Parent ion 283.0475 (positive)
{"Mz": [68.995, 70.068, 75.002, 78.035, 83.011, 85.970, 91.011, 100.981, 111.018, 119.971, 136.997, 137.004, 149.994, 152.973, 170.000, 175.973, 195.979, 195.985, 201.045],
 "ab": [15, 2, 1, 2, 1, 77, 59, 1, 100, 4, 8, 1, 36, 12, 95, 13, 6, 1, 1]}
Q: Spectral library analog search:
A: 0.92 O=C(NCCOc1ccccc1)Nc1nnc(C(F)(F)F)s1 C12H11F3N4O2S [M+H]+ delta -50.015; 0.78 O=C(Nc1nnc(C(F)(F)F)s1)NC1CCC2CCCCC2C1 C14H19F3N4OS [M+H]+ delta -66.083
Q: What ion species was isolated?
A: [M+H]+
Q: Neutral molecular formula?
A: C8H9F3N4O2S
Q: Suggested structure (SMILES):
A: O=C(Nc1nnc(C(F)(F)F)s1)NC1CC(O)C1
Q: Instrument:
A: Bruker timsTOF Pro 2
Q: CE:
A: 60 eV
Q: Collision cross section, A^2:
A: 153.7
